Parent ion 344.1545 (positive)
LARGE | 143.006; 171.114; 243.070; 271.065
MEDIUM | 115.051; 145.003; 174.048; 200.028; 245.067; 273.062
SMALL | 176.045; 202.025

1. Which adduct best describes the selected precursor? [M+H]+
2. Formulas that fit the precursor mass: C16H23ClFN3O2 (+2.7 ppm), C11H23F2N5O3S (-5.1 ppm), C11H24Cl2FN7 (+5.2 ppm), C13H21N5O6 (-5.7 ppm), C9H20ClF2N9O (+7.2 ppm); 50 CHNOPSFCl formulas within 10 ppm
3. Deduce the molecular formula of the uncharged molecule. C16H23ClFN3O2
4. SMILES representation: CCC(C)NC(=O)C(C)NC(=O)N(C)Cc1ccc(Cl)c(F)c1
5. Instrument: Bruker timsTOF Pro 2
6. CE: 20 eV
7. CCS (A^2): 183.0
